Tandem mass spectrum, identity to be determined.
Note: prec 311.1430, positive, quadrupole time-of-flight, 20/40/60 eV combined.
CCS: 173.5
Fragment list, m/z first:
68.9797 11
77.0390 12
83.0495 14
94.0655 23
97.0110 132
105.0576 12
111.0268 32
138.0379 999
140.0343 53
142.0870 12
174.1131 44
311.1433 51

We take [M+H]+, so the intact neutral weighs 311.1430 - 1.0073 = 310.1357 Da.
Formula: C15H22N2O3S, +2.0 ppm, RDBE 6 (one of 37 candidates at 10 ppm).
What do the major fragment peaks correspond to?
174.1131 C8H16NO3+, loss of C7H7NS
138.0379 C7H8NS+, loss of C8H15NO3
These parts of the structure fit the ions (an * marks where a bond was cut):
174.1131 *N(CC(=O)OC)C1CCOCC1
138.0379 *Cc1nc2c(s1)CCC2
Answer: methyl 2-[({4H,5H,6H-cyclopenta[d][1,3]thiazol-2-yl}methyl)(oxan-4-yl)amino]acetate; C15H22N2O3S; COC(=O)CN(Cc1nc2c(s1)CCC2)C1CCOCC1
